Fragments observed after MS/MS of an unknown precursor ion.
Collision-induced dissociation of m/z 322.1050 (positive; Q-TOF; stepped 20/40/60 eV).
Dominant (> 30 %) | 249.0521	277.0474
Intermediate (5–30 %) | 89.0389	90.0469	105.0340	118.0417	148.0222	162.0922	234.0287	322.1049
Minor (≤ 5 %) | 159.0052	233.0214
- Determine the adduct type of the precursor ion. [M+H]+
- Formula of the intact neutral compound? C15H19N3OS2
- Best-matching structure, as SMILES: c1cc(C(=O)Nc2nc(C)c(SC)s2)ccc1CN(C)C
- Name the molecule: 4-[(dimethylamino)methyl]-N-[4-methyl-5-(methylsulfanyl)-1,3-thiazol-2-yl]benzamide
